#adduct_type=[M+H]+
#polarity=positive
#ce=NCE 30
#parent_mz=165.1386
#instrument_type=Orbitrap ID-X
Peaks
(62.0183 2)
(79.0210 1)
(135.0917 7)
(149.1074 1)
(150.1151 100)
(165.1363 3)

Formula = C10H16N2
Class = Organonitrogen compounds / Amines
Groups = aniline nitrogen, benzene ring
Smiles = CN(C)c1ccc(N(C)C)cc1
